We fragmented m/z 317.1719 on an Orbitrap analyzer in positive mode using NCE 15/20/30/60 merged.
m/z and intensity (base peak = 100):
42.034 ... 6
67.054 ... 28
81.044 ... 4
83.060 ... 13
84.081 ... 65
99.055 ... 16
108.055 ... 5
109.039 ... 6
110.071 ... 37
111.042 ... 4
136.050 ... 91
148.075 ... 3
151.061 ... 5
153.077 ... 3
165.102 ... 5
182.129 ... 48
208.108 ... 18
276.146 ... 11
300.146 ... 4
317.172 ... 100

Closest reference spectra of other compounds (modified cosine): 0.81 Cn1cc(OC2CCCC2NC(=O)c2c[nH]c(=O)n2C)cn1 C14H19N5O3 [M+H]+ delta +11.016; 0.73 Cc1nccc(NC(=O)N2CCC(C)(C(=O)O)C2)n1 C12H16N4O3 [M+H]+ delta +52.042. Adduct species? [M+H]+. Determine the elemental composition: C15H20N6O2. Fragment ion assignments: 208.108 C10H14N3O2+, 182.129 C9H16N3O+, 136.050 C6H6N3O+, 110.071 C5H8N3+, 99.055 C4H7N2O+, 84.081 C5H10N+, 83.060 C4H7N2+, 67.054 C5H7+. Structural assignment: Cc1ncc(NC(=O)NC2CCCC2Oc2cnn(C)c2)cn1.
